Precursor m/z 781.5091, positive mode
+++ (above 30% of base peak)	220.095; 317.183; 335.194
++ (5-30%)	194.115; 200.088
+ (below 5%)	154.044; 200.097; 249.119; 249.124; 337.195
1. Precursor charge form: [2M+H]+
2. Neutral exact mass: 390.2494
3. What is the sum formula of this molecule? C20H33F3N2O2
4. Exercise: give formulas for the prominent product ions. 335.194 C16H26F3N2O2+; 220.095 C10H13F3NO+; 200.088 C10H12F2NO+; 194.115 C9H15F3N+
5. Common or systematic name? N-{2-[3-(tert-butoxy)cyclobutyl]ethyl}-9-(trifluoromethyl)-6-azaspiro[3.5]nonane-6-carboxamide
6. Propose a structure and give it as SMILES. C(F)(F)(F)C1CCN(C(=O)NCCC2CC(OC(C)(C)C)C2)CC12CCC2
7. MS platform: Bruker timsTOF Pro 2
8. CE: 60 eV
9. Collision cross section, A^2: 285.2
